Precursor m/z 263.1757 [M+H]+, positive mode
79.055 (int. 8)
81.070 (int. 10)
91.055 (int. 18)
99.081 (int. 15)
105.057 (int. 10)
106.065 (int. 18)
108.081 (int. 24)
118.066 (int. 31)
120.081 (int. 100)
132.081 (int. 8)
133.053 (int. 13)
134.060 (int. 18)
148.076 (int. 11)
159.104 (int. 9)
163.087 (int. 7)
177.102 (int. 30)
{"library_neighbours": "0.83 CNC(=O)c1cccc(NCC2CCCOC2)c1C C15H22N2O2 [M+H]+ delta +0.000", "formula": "C15H22N2O2", "rdbe": "6", "smiles": "CNC(=O)c1cccc(NCCC2CCOC2)c1C", "instrument": "Bruker timsTOF Pro 2", "collision_energy": "40 eV", "ccs": "166.0"}
